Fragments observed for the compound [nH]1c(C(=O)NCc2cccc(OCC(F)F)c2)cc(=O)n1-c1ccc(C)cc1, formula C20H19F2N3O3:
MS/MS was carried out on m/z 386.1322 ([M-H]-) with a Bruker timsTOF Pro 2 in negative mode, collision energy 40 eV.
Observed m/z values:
Abundant (above 30% of base peak): 131.0616 [C8H7N2-] 130.0658 [C9H8N-] 386.1333 [C20H18F2N3O3-] | Less abundant (5-30%): 173.0723 [C10H9N2O-] 171.0570 65.9989 [C3NO-] 201.0671 [C11H9N2O2-] | Low abundance (below 5%): 120.0462 320.1032 [C18H14N3O3-] 144.0459 [C9H6NO-] 321.1117 [C18H15N3O3-] 187.0499 [C10H7N2O2-]
